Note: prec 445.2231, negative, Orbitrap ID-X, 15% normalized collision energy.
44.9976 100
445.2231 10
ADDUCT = [M+HCOO]-
CANDIDATE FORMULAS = C24H32O5 (-0.2 ppm), C16H36N2O7S (+1.4 ppm), C19H33ClN4O3 (+1.9 ppm), C25H28N4O (-3.5 ppm); 34 CHNOPSFCl formulas within 5 ppm
FORMULA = C24H32O5
PRECURSOR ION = C25H33O7-
RDBE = 9
CLASS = Coumarins and derivatives
NP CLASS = Shikimates and Phenylpropanoids > Coumarins > Simple coumarins
NAME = 7-[(2,6-dihydroxy-2,5,5,8a-tetramethyl-3,4,4a,6,7,8-hexahydro-1H-naphthalen-1-yl)methoxy]chromen-2-one
SMILES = CC1(O)CCC2C(C)(C)C(O)CCC2(C)C1COc1ccc2ccc(=O)oc2c1
REPORTED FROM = Ferula assa-foetida, Ferula sinaica, Ferula sinkiangensis, Ferula persica and others
